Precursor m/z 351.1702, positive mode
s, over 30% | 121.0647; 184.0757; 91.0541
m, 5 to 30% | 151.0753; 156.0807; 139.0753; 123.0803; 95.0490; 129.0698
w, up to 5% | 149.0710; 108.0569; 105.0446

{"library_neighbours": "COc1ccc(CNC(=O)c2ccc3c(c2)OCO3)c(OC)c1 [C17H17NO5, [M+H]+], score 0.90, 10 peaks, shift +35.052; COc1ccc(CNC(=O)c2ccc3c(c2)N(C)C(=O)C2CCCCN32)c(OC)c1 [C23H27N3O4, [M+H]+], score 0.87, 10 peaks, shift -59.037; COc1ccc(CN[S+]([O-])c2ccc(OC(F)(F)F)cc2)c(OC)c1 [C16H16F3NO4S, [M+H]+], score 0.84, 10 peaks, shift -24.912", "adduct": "[M+H]+", "candidate_formulas": "C21H22N2O3 (-0.3 ppm), C16H31ClN2S2 (+3.4 ppm), C10H24F2N4O7 (+4.6 ppm), C18H29ClF2S (-4.9 ppm); 28 CHNOPSFCl formulas within 5 ppm", "formula": "C21H22N2O3", "fragments": "184.0757 C12H10NO+, 156.0807 C11H10N+, 151.0753 C9H11O2+, 139.0753 C8H11O2+, 123.0803 C8H11O+, 121.0647 C8H9O+, 95.0490 C6H7O+, 91.0541 C7H7+", "diagnostic_ions": "91.0541 = benzyl/tropylium", "smiles": "COc1ccc(OC)c(CNC(=O)c2cc(-c3ccccc3)cn2C)c1", "name": "N-[(2,5-DIMETHOXYPHENYL)METHYL]-1-METHYL-4-PHENYL-1H-PYRROLE-2-CARBOXAMIDE", "instrument": "Orbitrap ID-X", "collision_energy": "60% (normalized)"}
